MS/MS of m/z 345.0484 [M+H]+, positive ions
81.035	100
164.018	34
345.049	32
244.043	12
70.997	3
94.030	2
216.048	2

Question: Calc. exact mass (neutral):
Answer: 344.0402
Question: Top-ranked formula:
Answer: C15H12N4O2S2
Question: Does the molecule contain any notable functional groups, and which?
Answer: thioether; furan; thiazole
Question: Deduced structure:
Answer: c1coc(Cn2cnnc2SCc2csc(-c3ccoc3)n2)c1
Question: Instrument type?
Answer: Bruker timsTOF Pro 2
Question: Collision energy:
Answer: stepped 20/40/60 eV
Question: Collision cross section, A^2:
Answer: 174.8
